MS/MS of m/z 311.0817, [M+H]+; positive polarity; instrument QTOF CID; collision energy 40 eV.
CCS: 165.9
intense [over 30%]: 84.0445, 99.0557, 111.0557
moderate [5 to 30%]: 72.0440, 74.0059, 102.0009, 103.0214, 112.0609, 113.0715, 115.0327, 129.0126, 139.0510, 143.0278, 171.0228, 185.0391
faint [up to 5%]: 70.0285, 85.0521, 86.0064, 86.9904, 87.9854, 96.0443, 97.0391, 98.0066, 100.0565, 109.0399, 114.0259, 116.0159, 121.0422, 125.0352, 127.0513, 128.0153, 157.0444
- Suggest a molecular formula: C12H14N4O4S
- Can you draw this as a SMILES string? Cc1cc(NC(=O)CSCC(=O)Nc2cc(C)on2)no1
